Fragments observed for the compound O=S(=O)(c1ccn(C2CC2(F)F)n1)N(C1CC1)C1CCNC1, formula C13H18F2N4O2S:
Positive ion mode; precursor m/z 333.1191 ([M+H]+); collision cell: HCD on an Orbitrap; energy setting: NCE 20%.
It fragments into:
- small [0-5%]: 283.1226 [C12H19N4O2S+] 224.0302 [C6H8F2N3O2S+] 141.1021 112.0756 111.0915 [C6H11N2+] 58.0649 [C3H8N+]
- medium [5-30%]: 266.0771 126.1149 [C7H14N2+] 125.1071 [C7H13N2+] 69.0571 [C4H7N+] 68.0493 [C4H6N+]
- large [30-100%]: 333.1193 [C13H19F2N4O2S+] 70.0649 [C4H8N+]
